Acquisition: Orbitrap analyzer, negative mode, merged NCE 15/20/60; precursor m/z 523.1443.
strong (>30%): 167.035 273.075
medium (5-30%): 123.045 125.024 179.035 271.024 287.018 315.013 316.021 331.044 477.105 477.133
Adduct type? [M+HCOO]-
Report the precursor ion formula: C24H27O13-
What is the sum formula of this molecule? C23H26O11
Note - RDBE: 11
What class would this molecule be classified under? Phenylpropanoids and polyketides > Flavonoids > Flavonoid glycosides
SMILES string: c1(C(=O)CCc2ccc(O)cc2)c(O)cc(O)cc1OC1OC(COC(C)=O)C(O)C(O)C1O
Chemical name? 1-[2-(6-O-Acetyl-beta-D-glucopyranosyloxy)-4,6-dihydroxyphenyl]-3-(4-hydroxyphenyl)-1-propanone
Organisms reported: Kalmia procumbens
